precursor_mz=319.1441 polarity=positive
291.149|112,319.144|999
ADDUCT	[M+H]+
FORMULA	C20H18N2O2
FRAGMENTS	291.149 C19H19N2O+
NEUTRAL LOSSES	CO (carbon monoxide) to 291.149
NAME	N-cyclopropyl-2-(3-methoxyphenyl)quinoline-4-carboxamide
SMILES	COc1cccc(-c2cc(C(=O)NC3CC3)c3ccccc3n2)c1
INSTRUMENT	Orbitrap ID-X
COLLISION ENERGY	20% (normalized)
